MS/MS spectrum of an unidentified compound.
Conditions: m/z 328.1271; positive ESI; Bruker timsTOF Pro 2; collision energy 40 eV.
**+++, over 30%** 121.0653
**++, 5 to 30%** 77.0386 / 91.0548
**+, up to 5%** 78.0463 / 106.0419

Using [M+H]+, the arithmetic 328.1271 - 1.0073 gives 327.1198 Da for M.
Formula: C15H16F3N3O2, +1.1 ppm, RDBE 8 (one of 53 candidates at 10 ppm).
Proposed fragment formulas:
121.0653 C8H9O+, loss of C7H8F3N3O
91.0548 C7H7+, loss of C8H10F3N3O2; benzyl/tropylium
77.0386 C6H5+, loss of C9H12F3N3O2; phenyl
Product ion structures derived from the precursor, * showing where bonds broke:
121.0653 *Cc1cccc(OC)c1
91.0548 *Cc1cccc(*)c1
77.0386 *c1cccc(*)c1
Solution: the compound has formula C15H16F3N3O2 and SMILES COc1cccc(CN(C)C(=O)c2[nH]nc(C(F)(F)F)c2C)c1.
